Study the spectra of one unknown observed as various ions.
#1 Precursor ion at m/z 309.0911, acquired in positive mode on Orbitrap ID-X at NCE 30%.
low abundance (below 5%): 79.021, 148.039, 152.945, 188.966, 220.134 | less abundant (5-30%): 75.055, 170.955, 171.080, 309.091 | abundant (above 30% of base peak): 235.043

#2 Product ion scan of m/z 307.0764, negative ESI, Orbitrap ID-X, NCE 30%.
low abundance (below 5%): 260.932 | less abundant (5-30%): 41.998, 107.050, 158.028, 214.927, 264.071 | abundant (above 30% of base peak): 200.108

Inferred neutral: 308.0838 from 309.0911 as [M+H]+, 308.0837 from 307.0764 as [M-H]-
Formula: C14H16N2O4S
Fragments: from the [M+H]+ precursor, 235.043 C12H11O3S+; 171.080 C12H11O+; 148.039 C8H6NO2+; 79.021 C2H7OS+; 75.055 C2H7N2O+
Smiles: CN1C(=O)NC2c3ccccc3OC13CCCS(=O)(=O)C23
